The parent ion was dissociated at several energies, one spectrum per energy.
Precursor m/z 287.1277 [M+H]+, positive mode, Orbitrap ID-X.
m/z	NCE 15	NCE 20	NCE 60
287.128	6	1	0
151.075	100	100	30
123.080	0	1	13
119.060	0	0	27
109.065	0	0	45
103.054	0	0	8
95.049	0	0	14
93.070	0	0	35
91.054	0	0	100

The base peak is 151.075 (C9H11O2+) when the collision energy is low and 91.054 (C7H7+) when it is high.
Question: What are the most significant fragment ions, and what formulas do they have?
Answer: 151.075 C9H11O2+, 123.080 C8H11O+, 109.065 C7H9O+, 95.049 C6H7O+, 93.070 C7H9+, 91.054 C7H7+
Question: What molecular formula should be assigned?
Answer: C17H18O4
Question: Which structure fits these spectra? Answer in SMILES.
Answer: COc1cccc(OC)c1CCC(=O)c1ccc(O)cc1
Question: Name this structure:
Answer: Cochinchinenin A
